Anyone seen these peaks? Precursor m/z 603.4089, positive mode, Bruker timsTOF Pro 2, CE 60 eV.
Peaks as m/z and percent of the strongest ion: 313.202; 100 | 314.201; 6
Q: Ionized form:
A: [2M+Na]+
Q: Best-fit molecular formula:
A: C16H26N4O
Q: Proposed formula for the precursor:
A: C32H52N8NaO2+
